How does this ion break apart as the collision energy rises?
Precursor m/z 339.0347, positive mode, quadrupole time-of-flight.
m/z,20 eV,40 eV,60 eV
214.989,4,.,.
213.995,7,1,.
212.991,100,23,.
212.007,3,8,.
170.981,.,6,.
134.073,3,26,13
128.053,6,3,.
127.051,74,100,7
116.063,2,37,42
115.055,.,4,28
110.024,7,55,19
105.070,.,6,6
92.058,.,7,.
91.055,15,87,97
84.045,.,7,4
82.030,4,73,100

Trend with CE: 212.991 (C9H10BrO+) dominant early, 82.030 (C4H4NO+) dominant late.
Which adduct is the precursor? [M+H]+. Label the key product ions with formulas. 212.991 C9H10BrO+; 134.073 C9H10O+; 127.051 C5H7N2O2+; 116.063 C9H8+; 115.055 C9H7+; 110.024 C5H4NO2+; 82.030 C4H4NO+. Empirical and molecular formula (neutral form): C14H15BrN2O3. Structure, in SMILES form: Cc1nocc1C(=O)NC(C)(CO)c1cccc(Br)c1.
